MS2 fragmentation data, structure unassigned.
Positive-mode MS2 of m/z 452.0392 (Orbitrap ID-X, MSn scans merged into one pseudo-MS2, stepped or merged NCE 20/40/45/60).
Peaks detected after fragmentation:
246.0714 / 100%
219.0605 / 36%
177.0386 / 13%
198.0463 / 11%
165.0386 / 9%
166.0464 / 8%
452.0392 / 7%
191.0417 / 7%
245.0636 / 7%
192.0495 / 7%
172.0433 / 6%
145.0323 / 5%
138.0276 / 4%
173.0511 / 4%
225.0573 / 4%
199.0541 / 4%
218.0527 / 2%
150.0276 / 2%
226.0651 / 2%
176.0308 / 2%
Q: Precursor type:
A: [M+H]+
Q: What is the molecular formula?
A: C18H12ClF2N5O3S
Q: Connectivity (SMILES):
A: COc1ncc(Cl)cc1S(=O)(=O)Nc1ccc(F)c(C#Cc2cnc(N)nc2)c1F
Q: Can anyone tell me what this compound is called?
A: GCN2iB
